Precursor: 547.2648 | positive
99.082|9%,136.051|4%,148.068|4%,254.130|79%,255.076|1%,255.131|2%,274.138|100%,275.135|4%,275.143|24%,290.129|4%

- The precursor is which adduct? [2M+H]+
- What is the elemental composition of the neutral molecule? C12H17F2N3O2
- MS2 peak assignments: 254.130 C12H17FN3O2+; 148.068 C5H8F2N3+; 136.051 C6H6N3O+; 99.082 C6H11O+
- Translate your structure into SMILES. Cc1[nH]nc(C(F)F)c1NC(=O)C1OC(C)CC1C
- Which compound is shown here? N-[3-(difluoromethyl)-5-methyl-1H-pyrazol-4-yl]-3,5-dimethyloxolane-2-carboxamide
- MS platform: Bruker timsTOF Pro 2
- Which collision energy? 20 eV
- CCS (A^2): 219.9
